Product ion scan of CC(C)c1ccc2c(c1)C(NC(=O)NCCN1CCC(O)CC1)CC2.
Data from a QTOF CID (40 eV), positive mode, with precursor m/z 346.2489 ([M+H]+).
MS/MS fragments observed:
**High [over 30%]** 87.0554 [C3H7N2O+]	117.0705 [C9H9+]	128.1078 [C7H14NO+]	159.1177 [C12H15+]	171.1137 [C8H15N2O2+]
**Mid [5 to 30%]** 145.1344 [C7H17N2O+]	153.1031 [C8H13N2O+]
**Low [up to 5%]** 99.0559 [C4H7N2O+]
CCS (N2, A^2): 192.6
